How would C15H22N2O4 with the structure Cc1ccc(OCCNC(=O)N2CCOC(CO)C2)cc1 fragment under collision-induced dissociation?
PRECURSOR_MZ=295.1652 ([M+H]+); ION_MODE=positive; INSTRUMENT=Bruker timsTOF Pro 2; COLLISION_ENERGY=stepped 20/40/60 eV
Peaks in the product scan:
70.029 4 C3H4NO+
74.061 3 C3H8NO+
88.040 4 C3H6NO2+
100.076 8 C5H10NO+
113.072 5 C5H9N2O+
118.087 66 C5H12NO2+
144.066 33 C6H10NO3+
152.108 7 C9H14NO+
187.109 100 C8H15N2O3+
295.165 32 C15H23N2O4+
